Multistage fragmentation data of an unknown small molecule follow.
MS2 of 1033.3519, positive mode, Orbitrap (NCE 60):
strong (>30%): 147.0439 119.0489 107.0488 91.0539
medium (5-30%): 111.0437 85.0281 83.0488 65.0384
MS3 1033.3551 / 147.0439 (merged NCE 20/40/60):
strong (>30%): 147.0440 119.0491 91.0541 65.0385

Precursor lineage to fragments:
C49H61O24+, minus C40H54O22 gives C9H7O2+
Determine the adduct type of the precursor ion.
[M+H]+
Provide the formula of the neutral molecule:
C49H60O24
Structure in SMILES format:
CC(=O)OC1C(OC2C(C)OC(Oc3cc(O)c(C4OCC(O)C(O)C4OC4OC(C)C(O)C(O)C4O)c(O)c3C(=O)CCc3ccc(O)cc3)C(OC(=O)C=Cc3ccc(O)cc3)C2O)OC(C)C(O)C1O
